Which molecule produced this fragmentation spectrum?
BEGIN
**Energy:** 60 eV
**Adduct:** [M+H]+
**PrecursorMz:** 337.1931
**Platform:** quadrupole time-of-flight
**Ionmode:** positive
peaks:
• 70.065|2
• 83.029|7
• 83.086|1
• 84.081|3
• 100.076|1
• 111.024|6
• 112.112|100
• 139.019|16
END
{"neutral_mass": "336.1849", "formula": "C18H25FN2O3", "rdbe": "7", "groups": "amide, phenol, tertiary amine, benzene ring, piperidine, morpholine, aryl fluoride", "smiles": "O=C(c1cc(F)ccc1O)N1CCC(CCN2CCOCC2)CC1"}
